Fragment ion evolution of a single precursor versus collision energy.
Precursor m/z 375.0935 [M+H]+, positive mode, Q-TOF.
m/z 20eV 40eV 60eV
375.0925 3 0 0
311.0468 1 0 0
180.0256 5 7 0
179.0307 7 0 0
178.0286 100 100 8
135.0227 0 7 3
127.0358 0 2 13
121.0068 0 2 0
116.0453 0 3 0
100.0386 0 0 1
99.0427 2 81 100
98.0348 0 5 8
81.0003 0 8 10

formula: C14H16F2N4O4S
smiles: O=C(NCC(C)c1ccc(F)cc1F)Nc1nc(CS(C)(=O)=O)no1
